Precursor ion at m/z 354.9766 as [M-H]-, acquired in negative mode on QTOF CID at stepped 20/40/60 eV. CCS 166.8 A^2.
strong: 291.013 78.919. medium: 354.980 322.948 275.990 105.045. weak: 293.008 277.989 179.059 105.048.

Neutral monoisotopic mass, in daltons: 355.9830
Elemental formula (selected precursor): C13H12BrN2O3S-
Annotate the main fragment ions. 322.948 C12H8BrN2O2S-, 105.045 C6H5N2-, 78.919 Br-
Formula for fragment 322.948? C12H8BrN2O2S-
From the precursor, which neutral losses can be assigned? CH4O (methanol) to 322.948
Are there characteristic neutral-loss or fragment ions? 78.919 = bromide
Which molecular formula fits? C13H13BrN2O3S
Q: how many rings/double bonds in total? 8
Groups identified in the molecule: methoxy, aniline nitrogen, sulfonamide, benzene ring, pyridine, aryl bromide
Deduced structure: COc1ccc(Br)cc1S(=O)(=O)Nc1ncccc1C
